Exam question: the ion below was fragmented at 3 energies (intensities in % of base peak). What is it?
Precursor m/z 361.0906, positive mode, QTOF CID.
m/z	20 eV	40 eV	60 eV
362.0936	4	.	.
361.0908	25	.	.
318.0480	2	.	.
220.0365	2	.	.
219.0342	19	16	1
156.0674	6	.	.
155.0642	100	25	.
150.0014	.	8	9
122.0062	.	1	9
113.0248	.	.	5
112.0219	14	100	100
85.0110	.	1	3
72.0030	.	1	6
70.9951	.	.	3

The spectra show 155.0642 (C7H11N2S+) as the strongest signal at low energy, with 112.0219 (C5H6NS+) taking its place at high energy.
{"adduct": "[M+H]+", "fragments": "219.0342 C9H7N4OS+; 155.0642 C7H11N2S+; 112.0219 C5H6NS+", "formula": "C15H16N6OS2", "smiles": "Cc1csc(CN(C)Cc2nnc3n(C)c(=O)c4sccc4n23)n1"}
